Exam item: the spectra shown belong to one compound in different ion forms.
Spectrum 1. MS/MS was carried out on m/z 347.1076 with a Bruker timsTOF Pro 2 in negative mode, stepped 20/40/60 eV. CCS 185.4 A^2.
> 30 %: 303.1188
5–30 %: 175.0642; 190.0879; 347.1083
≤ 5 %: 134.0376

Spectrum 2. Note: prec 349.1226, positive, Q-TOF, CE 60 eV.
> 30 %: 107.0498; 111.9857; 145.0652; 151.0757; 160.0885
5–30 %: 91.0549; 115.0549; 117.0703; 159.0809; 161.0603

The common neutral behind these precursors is 348.1149 from 347.1076 as [M-H]-; 348.1153 from 349.1226 as [M+H]+.
Q: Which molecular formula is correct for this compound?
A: C17H20N2O4S
Q: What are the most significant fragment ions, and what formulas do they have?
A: from the [M-H]- precursor, 303.1188 C16H19N2O2S-, 190.0879 C11H12NO2-, 175.0642 C10H9NO2-
Q: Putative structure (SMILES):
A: COc1cc(C2CCCN2Cc2nc(C(=O)O)cs2)ccc1OC
Q: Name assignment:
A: 2-{[2-(3,4-dimethoxyphenyl)pyrrolidin-1-yl]methyl}-1,3-thiazole-4-carboxylic acid
